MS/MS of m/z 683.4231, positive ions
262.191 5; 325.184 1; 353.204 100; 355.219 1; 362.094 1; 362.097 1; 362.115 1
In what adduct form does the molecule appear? [2M+Na]+. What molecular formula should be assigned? C17H26N6O. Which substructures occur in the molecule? tertiary amine, piperidine, pyrazole. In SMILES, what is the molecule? Cn1nccc1C1OCCC1CN1CCC(Cn2ccnn2)CC1. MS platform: Bruker timsTOF Pro 2. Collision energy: stepped 20/40/60 eV. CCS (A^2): 260.4.
